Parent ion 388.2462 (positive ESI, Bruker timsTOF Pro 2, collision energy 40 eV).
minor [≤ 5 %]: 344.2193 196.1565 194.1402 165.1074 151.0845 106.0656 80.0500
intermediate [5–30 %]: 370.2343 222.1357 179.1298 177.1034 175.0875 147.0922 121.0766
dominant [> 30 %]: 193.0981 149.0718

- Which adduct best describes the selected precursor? [M+H]+
- Possible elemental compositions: C19H29N7O2 (+1.7 ppm), C15H34FN3O7 (+2.2 ppm), C18H36F3NO2S (-7.6 ppm); 39 CHNOPSFCl formulas within 10 ppm
- Formula: C19H29N7O2
- Elemental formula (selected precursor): C19H30N7O2+
- Sum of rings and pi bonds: 9
- In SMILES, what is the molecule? CC1Cc2c(nn(C)c2C(=O)N2CCC(c3nc(N(C)C)n[nH]3)CC2)C(C)O1
